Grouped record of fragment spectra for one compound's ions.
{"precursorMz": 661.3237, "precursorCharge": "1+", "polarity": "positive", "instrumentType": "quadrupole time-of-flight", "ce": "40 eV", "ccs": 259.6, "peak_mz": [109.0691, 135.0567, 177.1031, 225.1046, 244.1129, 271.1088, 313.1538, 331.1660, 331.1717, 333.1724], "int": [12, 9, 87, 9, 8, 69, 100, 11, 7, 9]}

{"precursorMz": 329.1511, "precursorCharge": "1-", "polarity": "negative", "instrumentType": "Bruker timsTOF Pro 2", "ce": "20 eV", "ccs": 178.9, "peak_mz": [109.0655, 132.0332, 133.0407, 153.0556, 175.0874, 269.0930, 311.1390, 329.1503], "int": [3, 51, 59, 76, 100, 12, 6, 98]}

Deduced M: 330.1582 from 661.3237 as [2M+H]+; 330.1584 from 329.1511 as [M-H]-.
Assigned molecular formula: C18H22N2O4. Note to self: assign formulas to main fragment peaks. from the [M-H]- precursor, 269.0930 C15H13N2O3-, 175.0874 C10H11N2O-, 153.0556 C8H9O3-, 133.0407 C7H5N2O-, 132.0332 C7H4N2O-. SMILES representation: CC(C)Oc1ccc(C#N)cc1NC(=O)CC1(C(=O)O)CCCC1.
